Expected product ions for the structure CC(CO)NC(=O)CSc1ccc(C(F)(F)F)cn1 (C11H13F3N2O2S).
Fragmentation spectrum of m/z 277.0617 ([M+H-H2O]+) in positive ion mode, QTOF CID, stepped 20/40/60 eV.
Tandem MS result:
126.016;8.9
135.030;13.8
146.022;43.3 "C6H3F3N+"
148.038;13.8 "C6H5F3N+"
160.038;7.6
179.002;18.2 "C6H4F3NS+"
186.041;8.0
192.010;100.0 "C7H5F3NS+"
194.007;5.1
219.020;63.0 "C8H6F3N2S+"
244.082;8.0
277.062;98.6 "C11H12F3N2OS+"
